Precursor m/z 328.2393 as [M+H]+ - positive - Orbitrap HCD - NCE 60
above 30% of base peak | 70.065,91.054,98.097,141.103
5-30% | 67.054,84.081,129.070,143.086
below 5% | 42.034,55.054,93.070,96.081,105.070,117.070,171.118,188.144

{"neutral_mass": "327.2311", "diagnostic_ions": "91.054 = benzyl/tropylium; 84.081 = tetrahydropyridinium (piperidine type); 70.065 = pyrrolinium (proline/pyrrolidine immonium)", "formula": "C20H29N3O", "rdbe": "8", "smiles": "CN1CCCC(NC(=O)N2C3CCC2CC(c2ccccc2)C3)C1"}
